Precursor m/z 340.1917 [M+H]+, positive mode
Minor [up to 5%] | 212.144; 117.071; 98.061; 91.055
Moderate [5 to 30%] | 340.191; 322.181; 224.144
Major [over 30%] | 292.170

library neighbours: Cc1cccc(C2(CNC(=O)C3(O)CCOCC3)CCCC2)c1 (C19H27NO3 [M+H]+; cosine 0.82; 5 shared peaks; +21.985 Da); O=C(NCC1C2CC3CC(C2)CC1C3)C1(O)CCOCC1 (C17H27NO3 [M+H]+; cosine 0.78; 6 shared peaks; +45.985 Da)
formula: C21H25NO3
fragments: 322.181 C21H24NO2+; 292.170 C20H22NO+; 224.144 C16H18N+; 212.144 C15H18N+; 117.071 C9H9+
smiles: C1CC(O)(C(=O)NCC(Cc2ccccc2)c2ccccc2)CCO1
instrument: Bruker timsTOF Pro 2
collision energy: 20 eV
ccs: 182.1
